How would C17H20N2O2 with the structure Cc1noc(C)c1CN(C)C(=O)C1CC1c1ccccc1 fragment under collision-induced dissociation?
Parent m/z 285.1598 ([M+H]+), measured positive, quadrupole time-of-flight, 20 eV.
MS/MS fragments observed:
68.049 4
82.065 3
110.060 38
117.070 7
127.054 5
131.086 5
141.101 4
143.073 7
145.065 100
158.097 19
174.092 4
176.107 36
188.107 12
242.118 8
244.134 13
285.161 84
CCS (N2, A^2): 174.1
